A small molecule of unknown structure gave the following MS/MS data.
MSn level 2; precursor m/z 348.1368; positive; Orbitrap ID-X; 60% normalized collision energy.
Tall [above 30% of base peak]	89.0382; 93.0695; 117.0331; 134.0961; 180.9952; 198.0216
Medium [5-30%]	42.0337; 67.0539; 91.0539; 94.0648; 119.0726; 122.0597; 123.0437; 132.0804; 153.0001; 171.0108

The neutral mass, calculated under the [M+H]+ assumption, is 348.1368 - 1.0073 = 347.1295 Da.
Within 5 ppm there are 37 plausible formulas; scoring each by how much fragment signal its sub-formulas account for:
C17H21N3O3S -2.4 ppm, 100%
C17H18FN3O4 +4.0 ppm, 85%
C10H21N9OS2 -4.4 ppm, 93%
No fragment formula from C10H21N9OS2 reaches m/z 153.0001, yet C17H21N3O3S explains it as C7H5O2S+.
Fragment-based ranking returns C17H21N3O3S; error = -2.4 ppm, RDBE = 9.
Explained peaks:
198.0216 C8H8NO3S+, loss of C9H14N2
180.9952 C8H5O3S+, loss of C9H17N3
134.0961 C9H12N+, loss of C8H10N2O3S
117.0331 C8H5O+, loss of C9H17N3O2S
94.0648 C6H8N+, loss of C11H14N2O3S
93.0695 C7H9+, loss of C10H13N3O3S
91.0539 C7H7+, loss of C10H15N3O3S
89.0382 C7H5+, loss of C10H17N3O3S
42.0337 C2H4N+, loss of C15H18N2O3S
These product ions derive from Cc1c(C(=O)N2CCCC2c2cccn2C)cccc1S(N)(=O)=O, molecular formula C17H21N3O3S.
